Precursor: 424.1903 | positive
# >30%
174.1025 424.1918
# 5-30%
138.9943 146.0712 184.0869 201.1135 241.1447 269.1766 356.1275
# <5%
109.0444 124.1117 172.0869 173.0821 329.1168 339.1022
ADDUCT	[M+H]+
FORMULA	C23H26ClN5O
FRAGMENTS	356.1275 C18H19ClN5O+, 269.1766 C16H21N4+, 241.1447 C14H17N4+, 201.1135 C11H13N4+, 184.0869 C11H10N3+, 174.1025 C10H12N3+, 146.0712 C8H8N3+, 138.9943 C7H4ClO+
GROUPS	amide; benzene ring; pyridine; piperidine; aryl chloride
SMILES	O=C(c1ccccc1Cl)N1CCC2(CC1)Nc1cccnc1N=C2NC1CCCC1
NAME	1-(2-CHLOROBENZOYL)-N-CYCLOPENTYL-1'H-SPIRO[PIPERIDINE-4,2'-PYRIDO[2,3-B]PYRAZIN]-3'-AMINE
INSTRUMENT	Orbitrap ID-X
COLLISION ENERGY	45% (normalized)
